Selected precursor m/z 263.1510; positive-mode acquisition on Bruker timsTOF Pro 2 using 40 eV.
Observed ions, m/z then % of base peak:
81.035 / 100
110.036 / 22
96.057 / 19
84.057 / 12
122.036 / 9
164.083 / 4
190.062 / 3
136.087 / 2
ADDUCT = [M+H]+
FORMULA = C13H18N4O2
FRAGMENTS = 190.062 C9H8N3O2+, 164.083 C8H10N3O+, 122.036 C5H4N3O+, 110.036 C4H4N3O+, 84.057 C3H6N3+, 81.035 C5H5O+
SMILES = CCC(C)n1nccc1NC(=O)NCc1ccoc1
